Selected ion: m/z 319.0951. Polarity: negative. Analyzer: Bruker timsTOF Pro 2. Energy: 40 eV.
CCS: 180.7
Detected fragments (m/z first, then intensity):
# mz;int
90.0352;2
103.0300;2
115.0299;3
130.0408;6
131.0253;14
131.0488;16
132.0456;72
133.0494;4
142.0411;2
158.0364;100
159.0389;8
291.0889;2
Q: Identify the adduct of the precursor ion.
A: [M-H]-
Q: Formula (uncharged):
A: C16H12N6O2
Q: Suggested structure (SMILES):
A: Cc1ccc2oc(C(=O)Nc3ccc(-n4cnnn4)cc3)cc2n1
